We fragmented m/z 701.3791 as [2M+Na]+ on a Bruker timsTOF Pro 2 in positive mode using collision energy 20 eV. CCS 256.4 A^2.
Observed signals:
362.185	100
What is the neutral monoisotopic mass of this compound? 339.1947. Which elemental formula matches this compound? C20H25N3O2. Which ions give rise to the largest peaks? 362.185 C20H25N3NaO2+.
